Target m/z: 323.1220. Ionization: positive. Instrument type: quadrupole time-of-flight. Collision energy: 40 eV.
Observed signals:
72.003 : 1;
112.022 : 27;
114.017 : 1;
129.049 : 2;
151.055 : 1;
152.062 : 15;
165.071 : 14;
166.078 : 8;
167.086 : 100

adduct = [M+H]+
neutral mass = 322.1140
precursor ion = C19H19N2OS+
fragments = 167.086 C13H11+; 165.071 C13H9+; 112.022 C5H6NS+
formula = C19H18N2OS
rdbe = 12
groups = amide, benzene ring, thiazole
smiles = Cc1csc(CNC(=O)C(c2ccccc2)c2ccccc2)n1
